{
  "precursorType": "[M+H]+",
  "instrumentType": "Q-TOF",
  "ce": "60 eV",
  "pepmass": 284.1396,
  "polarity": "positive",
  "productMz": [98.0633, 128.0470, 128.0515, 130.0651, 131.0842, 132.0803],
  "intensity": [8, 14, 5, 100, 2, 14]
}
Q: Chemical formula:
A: C16H17N3O2
Q: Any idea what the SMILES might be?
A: Cc1noc(C)c1CNC(=O)Cc1c[nH]c2ccccc12
Q: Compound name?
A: N-[(3,5-dimethyl-1,2-oxazol-4-yl)methyl]-2-(1H-indol-3-yl)acetamide
